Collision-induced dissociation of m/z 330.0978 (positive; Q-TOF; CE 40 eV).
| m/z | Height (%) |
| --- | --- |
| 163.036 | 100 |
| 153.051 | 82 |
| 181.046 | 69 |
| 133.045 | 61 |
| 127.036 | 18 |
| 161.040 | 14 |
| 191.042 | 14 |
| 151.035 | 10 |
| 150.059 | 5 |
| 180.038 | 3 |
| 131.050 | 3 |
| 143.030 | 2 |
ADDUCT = [M+H]+
FORMULA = C15H17F2NO3S
SMILES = O=C(NC1CCCS(=O)(=O)C1)C1CC1c1cccc(F)c1F
